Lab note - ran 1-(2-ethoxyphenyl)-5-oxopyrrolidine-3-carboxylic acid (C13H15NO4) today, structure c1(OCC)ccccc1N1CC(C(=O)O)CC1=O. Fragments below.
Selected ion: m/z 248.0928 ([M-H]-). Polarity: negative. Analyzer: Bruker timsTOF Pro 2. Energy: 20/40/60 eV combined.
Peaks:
pico 248.093 intens. 29 C13H14NO4-
pico 218.081 intens. 5 C12H12NO3-
pico 204.103 intens. 30 C12H14NO2-
pico 176.072 intens. 31 C10H10NO2-
pico 134.025 intens. 15 C7H4NO2-
pico 108.046 intens. 100 C6H6NO-
pico 107.038 intens. 28 C6H5NO-
pico 99.009 intens. 27 C4H3O3-
CCS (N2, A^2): 159.2
